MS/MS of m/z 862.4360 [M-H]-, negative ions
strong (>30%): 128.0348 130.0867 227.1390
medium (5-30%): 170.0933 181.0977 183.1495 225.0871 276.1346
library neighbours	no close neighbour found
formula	C44H61N7O11
fragments	276.1346 C14H18N3O3-, 227.1390 C11H19N2O3-, 183.1495 C10H19N2O-, 181.0977 C9H13N2O2-, 130.0867 C6H12NO2-
class	Amino acids, peptides, and analogues
name	H-Tyr-Pro-Phe-Val-Glu-Pro-Ile-OH
smiles	CCC(C)C(NC(=O)C1CCCN1C(=O)C(CCC(=O)O)NC(=O)C(NC(=O)C(Cc1ccccc1)NC(=O)C1CCCN1C(=O)C(N)Cc1ccc(O)cc1)C(C)C)C(=O)O
instrument	Orbitrap ID-X
collision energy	45% (normalized)
